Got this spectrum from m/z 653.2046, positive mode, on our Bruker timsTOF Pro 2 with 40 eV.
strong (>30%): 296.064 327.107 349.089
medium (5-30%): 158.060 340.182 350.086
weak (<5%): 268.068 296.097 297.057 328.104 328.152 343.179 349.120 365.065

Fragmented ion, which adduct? [2M+H]+. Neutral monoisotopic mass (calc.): 326.0991. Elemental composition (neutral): C14H13F3N4O2. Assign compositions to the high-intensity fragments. 296.064 C13H9F3N3O2+. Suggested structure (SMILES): CNC(=O)c1cccc(NC(=O)c2cnn(CC(F)(F)F)c2)c1. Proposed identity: N-[3-(methylcarbamoyl)phenyl]-1-(2,2,2-trifluoroethyl)-1H-pyrazole-4-carboxamide.
